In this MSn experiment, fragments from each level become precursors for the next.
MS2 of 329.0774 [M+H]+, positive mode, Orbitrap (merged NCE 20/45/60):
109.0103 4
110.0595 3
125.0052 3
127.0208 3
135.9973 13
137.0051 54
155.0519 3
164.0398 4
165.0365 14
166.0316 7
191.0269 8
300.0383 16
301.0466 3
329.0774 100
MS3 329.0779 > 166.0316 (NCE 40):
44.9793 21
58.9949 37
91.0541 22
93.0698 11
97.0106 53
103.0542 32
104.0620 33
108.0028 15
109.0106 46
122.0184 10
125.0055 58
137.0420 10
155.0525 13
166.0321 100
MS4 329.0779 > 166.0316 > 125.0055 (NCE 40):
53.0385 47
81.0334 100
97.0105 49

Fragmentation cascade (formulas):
C17H17N2OS2+ -(C9H9NS)-> C8H8NOS+ -(C2H3N)-> C6H5OS+
What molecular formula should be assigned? C17H16N2OS2
Write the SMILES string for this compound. CCSc1cccc(C(=O)Nc2ccc3nc(C)sc3c2)c1
